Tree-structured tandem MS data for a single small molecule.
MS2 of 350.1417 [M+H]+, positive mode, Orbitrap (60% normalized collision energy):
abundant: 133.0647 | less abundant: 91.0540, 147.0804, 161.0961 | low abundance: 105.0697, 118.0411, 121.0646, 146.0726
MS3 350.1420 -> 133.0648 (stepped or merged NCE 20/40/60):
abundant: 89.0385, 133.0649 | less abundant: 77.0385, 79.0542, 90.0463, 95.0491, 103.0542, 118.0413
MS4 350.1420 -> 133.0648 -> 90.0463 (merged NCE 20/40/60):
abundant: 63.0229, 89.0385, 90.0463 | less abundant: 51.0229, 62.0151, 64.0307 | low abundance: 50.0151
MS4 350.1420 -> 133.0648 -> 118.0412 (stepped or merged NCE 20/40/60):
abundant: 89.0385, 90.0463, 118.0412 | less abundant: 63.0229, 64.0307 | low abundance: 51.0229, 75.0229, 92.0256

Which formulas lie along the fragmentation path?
C18H24NO4S+ -(C9H15NO3S)-> C9H9O+ -(C2H3O)-> C7H6+
C18H24NO4S+ -(C9H15NO3S)-> C9H9O+ -(CH3)-> C8H6O+
FORMULA: C18H23NO4S
SMILES: COc1ccc(C2(C(=O)N3CC4CCS(=O)(=O)C4C3)CCC2)cc1
